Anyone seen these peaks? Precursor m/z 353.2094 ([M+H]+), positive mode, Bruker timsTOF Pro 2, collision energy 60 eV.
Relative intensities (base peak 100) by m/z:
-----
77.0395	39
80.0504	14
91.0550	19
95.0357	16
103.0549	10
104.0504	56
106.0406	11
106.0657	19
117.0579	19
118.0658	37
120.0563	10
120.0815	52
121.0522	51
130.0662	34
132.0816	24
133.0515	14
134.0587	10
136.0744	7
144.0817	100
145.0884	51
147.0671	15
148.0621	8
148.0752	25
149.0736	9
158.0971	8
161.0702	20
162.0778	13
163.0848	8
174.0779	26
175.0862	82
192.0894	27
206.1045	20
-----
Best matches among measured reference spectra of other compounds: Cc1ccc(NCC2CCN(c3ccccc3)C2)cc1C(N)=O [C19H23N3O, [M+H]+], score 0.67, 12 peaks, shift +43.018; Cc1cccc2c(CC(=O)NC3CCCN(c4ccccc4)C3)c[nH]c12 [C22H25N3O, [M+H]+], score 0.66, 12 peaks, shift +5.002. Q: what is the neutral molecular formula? C19H24N6O. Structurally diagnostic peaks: 77.0395 = phenyl. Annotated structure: CCC1CN(c2ccccc2)CCN1c1cc(COC)nc2ncnn12.
